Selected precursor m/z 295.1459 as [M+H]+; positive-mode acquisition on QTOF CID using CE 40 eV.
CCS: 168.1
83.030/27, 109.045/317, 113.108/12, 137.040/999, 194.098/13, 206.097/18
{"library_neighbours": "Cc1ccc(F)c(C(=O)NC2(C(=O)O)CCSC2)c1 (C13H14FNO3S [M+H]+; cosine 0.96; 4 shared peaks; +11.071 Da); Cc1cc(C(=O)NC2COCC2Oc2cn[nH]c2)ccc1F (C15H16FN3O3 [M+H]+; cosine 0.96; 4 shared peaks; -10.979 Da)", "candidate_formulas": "C15H19FN2O3 (+2.2 ppm), C11H18N8S (+3.8 ppm), C13H16F2N6 (-6.2 ppm), C10H22N4O4S (+8.3 ppm); 25 CHNOPSFCl formulas within 10 ppm", "formula": "C15H19FN2O3", "precursor_ion": "C15H20FN2O3+", "diagnostic_ions": "109.045 = fluorobenzyl", "smiles": "Cc1cc(C(=O)N2CCCN(CC(=O)O)CC2)ccc1F"}
